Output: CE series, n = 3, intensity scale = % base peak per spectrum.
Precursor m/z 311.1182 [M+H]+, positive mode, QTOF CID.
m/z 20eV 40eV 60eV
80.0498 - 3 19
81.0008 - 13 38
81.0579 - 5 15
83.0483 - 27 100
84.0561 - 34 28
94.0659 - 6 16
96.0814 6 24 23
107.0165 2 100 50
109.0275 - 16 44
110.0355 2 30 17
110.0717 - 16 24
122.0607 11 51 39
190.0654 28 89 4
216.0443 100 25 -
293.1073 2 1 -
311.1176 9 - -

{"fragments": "216.0443 C7H10N3O3S+, 190.0654 C6H12N3O2S+, 122.0607 C7H8NO+, 110.0717 C5H8N3+, 110.0355 C4H4N3O+, 107.0165 C3H7O2S+, 96.0814 C6H10N+, 94.0659 C6H8N+", "formula": "C13H18N4O3S", "smiles": "Cc1cc(C)c(C(=O)Nc2ccn(CCS(C)(=O)=O)n2)[nH]1"}
